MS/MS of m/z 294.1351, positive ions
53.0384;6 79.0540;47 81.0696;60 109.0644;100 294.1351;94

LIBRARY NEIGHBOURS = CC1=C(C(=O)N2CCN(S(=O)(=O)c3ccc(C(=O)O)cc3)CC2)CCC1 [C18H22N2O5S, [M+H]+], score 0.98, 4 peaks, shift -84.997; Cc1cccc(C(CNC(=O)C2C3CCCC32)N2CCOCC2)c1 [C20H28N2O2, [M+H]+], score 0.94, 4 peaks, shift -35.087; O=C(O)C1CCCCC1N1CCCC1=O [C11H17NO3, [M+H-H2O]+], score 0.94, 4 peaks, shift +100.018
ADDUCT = [M+H]+
NEUTRAL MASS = 293.1277
FORMULA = C16H15N5O
FRAGMENTS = 109.0644 C7H9O+; 81.0696 C6H9+; 79.0540 C6H7+
SMILES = CC1=C(C(=O)Nc2cnn(-c3ncccc3C#N)c2)CCC1
INSTRUMENT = Orbitrap ID-X
COLLISION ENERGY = stepped or merged NCE 15/20/30/60
